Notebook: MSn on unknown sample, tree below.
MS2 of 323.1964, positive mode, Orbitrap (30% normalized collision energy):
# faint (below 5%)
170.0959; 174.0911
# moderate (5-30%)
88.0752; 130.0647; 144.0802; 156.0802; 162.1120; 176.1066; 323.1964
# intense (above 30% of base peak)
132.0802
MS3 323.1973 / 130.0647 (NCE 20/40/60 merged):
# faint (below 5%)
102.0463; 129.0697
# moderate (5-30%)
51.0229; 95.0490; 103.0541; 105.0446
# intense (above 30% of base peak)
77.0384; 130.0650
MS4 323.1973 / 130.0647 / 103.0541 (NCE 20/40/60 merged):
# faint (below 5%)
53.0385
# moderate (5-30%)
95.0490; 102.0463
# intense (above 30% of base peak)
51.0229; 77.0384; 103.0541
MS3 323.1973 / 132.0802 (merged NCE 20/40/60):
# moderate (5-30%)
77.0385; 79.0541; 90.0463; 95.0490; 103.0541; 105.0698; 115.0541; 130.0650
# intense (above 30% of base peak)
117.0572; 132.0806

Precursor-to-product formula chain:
C17H27N2O4+, minus C8H19NO4 gives C9H8N+, minus CHN gives C8H7+
C17H27N2O4+, minus C8H17NO4 gives C9H10N+
Adduct	[M+H]+
Formula	C17H26N2O4
Name	1-[(2-HYDROXY-3-METHOXYPROPYL)(2-HYDROXYETHYL)AMINO]-3-(1H-INDOL-1-YL)PROPAN-2-OL
Smiles	COCC(O)CN(CCO)CC(O)Cn1ccc2ccccc21
